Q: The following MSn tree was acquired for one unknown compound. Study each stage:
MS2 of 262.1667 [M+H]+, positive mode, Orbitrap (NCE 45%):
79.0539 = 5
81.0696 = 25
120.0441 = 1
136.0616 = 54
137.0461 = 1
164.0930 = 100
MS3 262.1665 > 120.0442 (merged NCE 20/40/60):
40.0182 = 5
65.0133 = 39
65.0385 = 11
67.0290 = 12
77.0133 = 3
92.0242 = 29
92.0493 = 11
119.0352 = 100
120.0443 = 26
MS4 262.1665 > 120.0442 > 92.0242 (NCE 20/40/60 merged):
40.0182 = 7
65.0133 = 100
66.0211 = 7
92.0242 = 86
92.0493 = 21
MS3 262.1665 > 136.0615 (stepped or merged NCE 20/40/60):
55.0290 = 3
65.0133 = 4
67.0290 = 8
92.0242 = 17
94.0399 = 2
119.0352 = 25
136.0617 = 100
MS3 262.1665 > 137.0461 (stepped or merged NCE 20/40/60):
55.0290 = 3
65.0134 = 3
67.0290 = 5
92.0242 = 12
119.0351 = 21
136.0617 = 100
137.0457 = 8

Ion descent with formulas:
C13H20N5O+ -(C8H14O)-> C5H6N5+
1. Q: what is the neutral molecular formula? C13H19N5O
2. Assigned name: (1r,4r)-4-[(9-ethyl-9H-purin-6-yl)amino]cyclohexan-1-ol
3. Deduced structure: C1CC(Nc2ncnc3c2ncn3CC)CCC1O
